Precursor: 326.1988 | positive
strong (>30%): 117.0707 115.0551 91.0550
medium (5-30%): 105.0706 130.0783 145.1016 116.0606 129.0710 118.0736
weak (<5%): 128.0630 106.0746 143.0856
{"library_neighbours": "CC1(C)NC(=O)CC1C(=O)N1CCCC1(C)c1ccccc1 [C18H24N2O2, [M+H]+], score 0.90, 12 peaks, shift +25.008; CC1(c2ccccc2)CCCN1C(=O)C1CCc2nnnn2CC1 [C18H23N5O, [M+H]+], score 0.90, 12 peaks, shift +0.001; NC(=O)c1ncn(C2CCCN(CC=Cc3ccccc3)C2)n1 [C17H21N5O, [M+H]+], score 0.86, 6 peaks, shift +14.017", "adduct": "[M+H]+", "candidate_formulas": "C15H32FNOS2 (+1.8 ppm), C10H25ClFN9 (+3.0 ppm), C18H23N5O (+3.9 ppm), C14H28FNO6 (+4.5 ppm), C15H27N5OS (-6.5 ppm); 20 CHNOPSFCl formulas within 10 ppm", "formula": "C18H23N5O", "rdbe": "10", "smiles": "Cc1ccccc1C1(C(=O)N2CCCC(c3nnn[nH]3)C2)CCC1", "instrument": "Bruker timsTOF Pro 2", "collision_energy": "60 eV", "ccs": "173.7"}
